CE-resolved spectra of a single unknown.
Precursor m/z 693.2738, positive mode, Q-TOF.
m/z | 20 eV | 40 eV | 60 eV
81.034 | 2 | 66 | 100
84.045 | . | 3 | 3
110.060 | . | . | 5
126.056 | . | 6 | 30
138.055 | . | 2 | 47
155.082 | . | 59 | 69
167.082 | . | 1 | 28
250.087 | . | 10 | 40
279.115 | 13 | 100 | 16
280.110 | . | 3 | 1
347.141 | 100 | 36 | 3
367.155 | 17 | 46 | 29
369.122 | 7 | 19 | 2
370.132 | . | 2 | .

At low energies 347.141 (C18H20FN2O4+) dominates the spectrum; 81.034 (C5H5O+) does so at high energies.
ADDUCT: [2M+H]+
FRAGMENTS: 347.141 C18H20FN2O4+; 250.087 C13H13FNO3+; 155.082 C7H11N2O2+; 138.055 C7H8NO2+; 81.034 C5H5O+
FORMULA: C18H19FN2O4
SMILES: O=C(NCCOc1cccc(F)c1)C1CC(=O)N(Cc2ccco2)C1
